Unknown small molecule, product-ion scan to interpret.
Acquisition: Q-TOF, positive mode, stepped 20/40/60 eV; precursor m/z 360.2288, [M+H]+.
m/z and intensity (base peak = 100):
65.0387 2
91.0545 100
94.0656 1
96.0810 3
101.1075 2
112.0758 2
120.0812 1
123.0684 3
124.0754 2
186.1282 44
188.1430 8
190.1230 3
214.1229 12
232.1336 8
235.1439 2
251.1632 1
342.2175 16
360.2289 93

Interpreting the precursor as [M+H]+ gives M = 360.2288 - 1.0073, i.e. 359.2215 Da.
Of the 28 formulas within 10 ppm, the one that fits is C20H29N3O3 (+1.8 ppm, RDBE 8).
Fragment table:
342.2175 C20H28N3O2+, loss of water (H2O)
232.1336 C14H18NO2+, loss of C6H12N2O
214.1229 C14H16NO+, loss of C6H14N2O2
188.1430 C13H18N+, loss of C7H12N2O3
186.1282 C13H16N+, loss of C7H14N2O3
96.0810 C6H10N+, loss of C14H20N2O3
91.0545 C7H7+, loss of C13H23N3O3; benzyl/tropylium
The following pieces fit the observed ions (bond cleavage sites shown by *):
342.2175 *C1(CC(=O)N2CCNC(=O)C2(C)C)CCCN(Cc2ccccc2)C1
232.1336 *C(=O)CC1(O)CCCN(Cc2ccccc2)C1
214.1229 *C(=O)CC1(*)CCCN(Cc2ccccc2)C1
188.1430 *CC1(*)CCCN(Cc2ccccc2)C1
Assigned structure CC1(C)C(=O)NCCN1C(=O)CC1(O)CCCN(Cc2ccccc2)C1; molecular formula C20H29N3O3.
